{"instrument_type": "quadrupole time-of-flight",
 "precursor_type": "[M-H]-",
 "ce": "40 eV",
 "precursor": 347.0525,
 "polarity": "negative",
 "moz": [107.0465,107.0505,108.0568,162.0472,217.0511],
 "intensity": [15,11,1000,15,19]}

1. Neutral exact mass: 348.0586
2. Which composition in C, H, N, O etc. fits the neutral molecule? C15H17BrN4O
3. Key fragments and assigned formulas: 108.0568 C5H6N3-
4. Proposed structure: Cc1cc(Br)cc(C(=O)NCCn2cnnc2C2CC2)c1
